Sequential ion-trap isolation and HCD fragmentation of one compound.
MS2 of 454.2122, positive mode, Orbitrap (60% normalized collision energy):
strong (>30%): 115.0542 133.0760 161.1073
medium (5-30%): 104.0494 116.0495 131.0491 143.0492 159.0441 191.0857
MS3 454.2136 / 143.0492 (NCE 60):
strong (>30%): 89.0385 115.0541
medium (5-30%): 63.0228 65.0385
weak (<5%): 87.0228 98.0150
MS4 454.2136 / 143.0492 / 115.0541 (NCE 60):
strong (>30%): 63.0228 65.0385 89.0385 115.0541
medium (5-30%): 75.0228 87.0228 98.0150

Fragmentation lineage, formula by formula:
C28H28N3O3+, minus C18H21N3O2 gives C10H7O+, minus CO gives C9H7+
Q: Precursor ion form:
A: [M+H]+
Q: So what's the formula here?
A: C28H27N3O3
Q: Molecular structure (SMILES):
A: CCOc1ccc(N2C(=O)C3C(c4ccccc4)N4CCCN4C3(c3ccccc3)C2=O)cc1
